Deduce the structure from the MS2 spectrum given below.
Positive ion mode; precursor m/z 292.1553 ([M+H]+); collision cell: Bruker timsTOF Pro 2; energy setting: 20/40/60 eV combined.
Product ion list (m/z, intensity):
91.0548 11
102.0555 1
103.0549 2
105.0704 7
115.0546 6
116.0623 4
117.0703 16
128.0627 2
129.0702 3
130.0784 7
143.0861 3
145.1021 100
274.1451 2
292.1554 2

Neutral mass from [M+H]+: 292.1553 - 1.0073 = 291.1480 Da.
Taking C16H21NO4 from the 18 candidates at 10 ppm (+3.3 ppm error, RDBE 7).
What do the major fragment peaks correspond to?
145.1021 C11H13+, loss of C5H9NO4
143.0861 C11H11+, loss of C5H11NO4
130.0784 C10H10+, loss of C6H12NO4
117.0703 C9H9+, loss of C7H13NO4
116.0623 C9H8+, loss of C7H14NO4
115.0546 C9H7+, loss of C7H15NO4
105.0704 C8H9+, loss of C8H13NO4
91.0548 C7H7+, loss of C9H15NO4; benzyl/tropylium
Our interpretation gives methyl (2S)-3-hydroxy-2-[(2-methyl-1,2,3,4-tetrahydronaphthalen-2-yl)formamido]propanoate (C16H21NO4): COC(=O)C(CO)NC(=O)C1(C)CCc2ccccc2C1
WARNING: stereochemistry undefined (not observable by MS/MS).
